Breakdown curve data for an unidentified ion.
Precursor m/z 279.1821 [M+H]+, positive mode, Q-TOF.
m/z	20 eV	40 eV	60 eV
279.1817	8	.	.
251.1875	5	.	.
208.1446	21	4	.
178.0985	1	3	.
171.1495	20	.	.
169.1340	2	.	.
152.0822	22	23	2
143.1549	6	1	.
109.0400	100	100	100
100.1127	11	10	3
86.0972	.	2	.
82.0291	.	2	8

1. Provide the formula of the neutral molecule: C14H22N4O2
2. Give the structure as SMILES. Cc1[nH]ncc1C(=O)N1CCN(CC(C)C)C(=O)C1C
